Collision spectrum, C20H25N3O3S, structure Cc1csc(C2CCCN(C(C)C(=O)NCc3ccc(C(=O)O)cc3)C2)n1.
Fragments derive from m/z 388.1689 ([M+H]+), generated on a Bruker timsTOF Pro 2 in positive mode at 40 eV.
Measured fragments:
96.0817 = 0.032
110.0974 = 0.058
126.0380 = 0.092
152.0538 = 0.021
166.0694 = 0.039
209.1114 = 1.000
CCS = 192.8
